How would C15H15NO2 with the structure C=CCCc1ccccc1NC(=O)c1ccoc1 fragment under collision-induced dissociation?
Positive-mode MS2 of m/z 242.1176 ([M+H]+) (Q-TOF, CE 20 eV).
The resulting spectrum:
large (above 30% of base peak): 95.0134 [C5H3O2+] 188.0714 [C11H10NO2+]
medium (5-30%): 132.0454 [C8H6NO+] 146.0972 [C10H12N+] 174.0917 [C11H12NO+] 200.0702 [C12H10NO2+] 242.1174 [C15H16NO2+]
small (below 5%): 120.0449 [C7H6NO+] 146.0613 [C9H8NO+] 172.0772 [C11H10NO+]
Collision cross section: 151.9
